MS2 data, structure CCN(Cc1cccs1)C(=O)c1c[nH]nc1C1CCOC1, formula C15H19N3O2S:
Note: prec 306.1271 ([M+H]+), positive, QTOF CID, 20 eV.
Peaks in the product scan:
+++ (>30%): 97.011, 165.066, 306.128 | ++ (5-30%): 119.061, 142.069, 163.051, 208.109 | + (<5%): 190.098, 261.070
